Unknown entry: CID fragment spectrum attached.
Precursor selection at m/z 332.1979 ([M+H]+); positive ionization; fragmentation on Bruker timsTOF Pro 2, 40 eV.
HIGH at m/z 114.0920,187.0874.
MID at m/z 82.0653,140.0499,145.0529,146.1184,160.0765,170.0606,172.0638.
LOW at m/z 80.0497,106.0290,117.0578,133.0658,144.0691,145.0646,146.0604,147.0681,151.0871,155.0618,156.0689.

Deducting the [M+H]+ adduct from the precursor gives 332.1979 - 1.0073 = 331.1906 Da.
24 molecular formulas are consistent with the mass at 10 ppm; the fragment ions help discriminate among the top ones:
C9H27FN7O3P +2.8 ppm, 75%
C18H25N3O3 +3.1 ppm, 100%
C15H27ClFN5 -9.9 ppm, 72%
Formula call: C18H25N3O3 | +3.1 ppm | RDBE 8
Sub-formulas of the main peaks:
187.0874 C11H11N2O+, loss of C7H15NO2
172.0638 C10H8N2O+, loss of C8H18NO2
170.0606 C11H8NO+, loss of C7H18N2O2
146.1184 C7H16NO2+, loss of C11H10N2O
140.0499 C10H6N+, loss of C8H20N2O3
114.0920 C6H12NO+, loss of C12H14N2O2
82.0653 C5H8N+, loss of C13H18N2O3
Substructures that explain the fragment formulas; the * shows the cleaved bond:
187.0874 *Cc1c[nH]nc1-c1ccc(OC)cc1
172.0638 *c1c[nH]nc1-c1ccc(OC)cc1
146.1184 *N1CC(OC)CC1COC
Here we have 4-{[(2S,4S)-4-methoxy-2-(methoxymethyl)pyrrolidin-1-yl]methyl}-3-(4-methoxyphenyl)-1H-pyrazole, C18H25N3O3, whose SMILES is COCC1CC(OC)CN1Cc1c[nH]nc1-c1ccc(OC)cc1.
Stereochemistry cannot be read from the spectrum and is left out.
